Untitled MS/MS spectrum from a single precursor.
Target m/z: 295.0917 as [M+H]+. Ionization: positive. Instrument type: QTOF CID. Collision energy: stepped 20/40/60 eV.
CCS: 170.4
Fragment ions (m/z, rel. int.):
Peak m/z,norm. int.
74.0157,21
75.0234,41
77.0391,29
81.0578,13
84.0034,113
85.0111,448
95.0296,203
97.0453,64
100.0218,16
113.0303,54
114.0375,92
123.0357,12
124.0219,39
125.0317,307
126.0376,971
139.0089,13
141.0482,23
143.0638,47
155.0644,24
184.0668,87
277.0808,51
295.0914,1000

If [M+H]+ is correct, the neutral compound is 295.0917 - 1.0073 = 294.0844 Da.
Formula: C14H15FN2O2S, +2.0 ppm, RDBE 8 (one of 47 candidates at 10 ppm).
Explained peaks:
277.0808 C14H14FN2OS+, loss of water (H2O)
184.0668 C8H12N2OS+, loss of C6H4FO
143.0638 C6H11N2S+, loss of C8H5FO2
126.0376 C6H8NS+, loss of C8H8FNO2
124.0219 C6H6NS+, loss of C8H10FNO2
114.0375 C5H8NS+, loss of C9H8FNO2
97.0453 C6H6F+, loss of C8H10N2O2S
95.0296 C6H4F+, loss of C8H12N2O2S
75.0234 C6H3+, loss of C8H13FN2O2S
The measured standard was 2-(4-fluorophenoxy)-N-[2-(2-methyl-1,3-thiazol-4-yl)ethyl]acetamide (C14H15FN2O2S), SMILES Cc1nc(CCNC(=O)COc2ccc(F)cc2)cs1.
A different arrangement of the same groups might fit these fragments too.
